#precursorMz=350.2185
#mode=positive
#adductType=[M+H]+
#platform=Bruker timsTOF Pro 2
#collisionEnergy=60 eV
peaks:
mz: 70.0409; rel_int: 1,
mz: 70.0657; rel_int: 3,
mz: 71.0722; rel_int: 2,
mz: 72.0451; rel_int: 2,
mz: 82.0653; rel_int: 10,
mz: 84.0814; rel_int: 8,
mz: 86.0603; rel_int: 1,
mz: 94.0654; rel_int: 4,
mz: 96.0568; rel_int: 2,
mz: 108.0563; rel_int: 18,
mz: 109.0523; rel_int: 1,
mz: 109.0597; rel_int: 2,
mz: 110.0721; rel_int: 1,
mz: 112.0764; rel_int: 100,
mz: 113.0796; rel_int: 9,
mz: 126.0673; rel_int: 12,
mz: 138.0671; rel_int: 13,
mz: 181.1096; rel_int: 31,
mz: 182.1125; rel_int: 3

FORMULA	C17H27N5O3
SMILES	O=C(CN1CCOC(Cn2cncn2)C1)N1CCOC2CCCCC21
